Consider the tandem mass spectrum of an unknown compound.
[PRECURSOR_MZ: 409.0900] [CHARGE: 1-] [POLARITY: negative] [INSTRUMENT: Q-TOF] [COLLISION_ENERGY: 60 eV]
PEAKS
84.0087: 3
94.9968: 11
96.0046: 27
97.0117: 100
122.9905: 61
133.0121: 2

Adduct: [M+HCOO]-
Fragments: 122.9905 C6H3OS-, 97.0117 C5H5S-, 96.0046 C5H4S-
Formula: C17H20N2O3S2
Rdbe: 9
Smiles: O=C(Cc1cccs1)NCC1CN(C(=O)Cc2cccs2)CCO1
Name: 2-(thiophen-2-yl)-N-({4-[2-(thiophen-2-yl)acetyl]morpholin-2-yl}methyl)acetamide
